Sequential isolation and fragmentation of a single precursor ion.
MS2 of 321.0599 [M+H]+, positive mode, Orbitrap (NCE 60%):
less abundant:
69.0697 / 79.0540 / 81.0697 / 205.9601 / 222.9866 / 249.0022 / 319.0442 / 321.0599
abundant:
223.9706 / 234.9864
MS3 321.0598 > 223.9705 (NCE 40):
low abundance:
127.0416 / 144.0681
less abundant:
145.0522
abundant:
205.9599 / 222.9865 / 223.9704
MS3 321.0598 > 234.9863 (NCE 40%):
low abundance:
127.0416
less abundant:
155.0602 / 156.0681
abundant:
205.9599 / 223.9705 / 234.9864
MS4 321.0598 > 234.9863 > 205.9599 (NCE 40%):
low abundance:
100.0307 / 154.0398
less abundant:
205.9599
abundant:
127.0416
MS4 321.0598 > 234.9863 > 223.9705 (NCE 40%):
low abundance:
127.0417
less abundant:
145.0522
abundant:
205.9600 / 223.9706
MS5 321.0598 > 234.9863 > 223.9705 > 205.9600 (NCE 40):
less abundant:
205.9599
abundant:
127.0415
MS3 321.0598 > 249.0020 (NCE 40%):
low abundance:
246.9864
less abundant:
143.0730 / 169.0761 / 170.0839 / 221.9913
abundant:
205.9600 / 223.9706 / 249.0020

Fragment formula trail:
C15H18BrN2O+ -(C5H10O)-> C10H8BrN2+ -(CH3N)-> C9H5BrN+
C15H18BrN2O+ -(C4H8O)-> C11H10BrN2+
formula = C15H17BrN2O
smiles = OCC1CCN(c2ccc3ccc(Br)cc3n2)CC1
name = [1-(7-bromoquinolin-2-yl)piperidin-4-yl]methanol
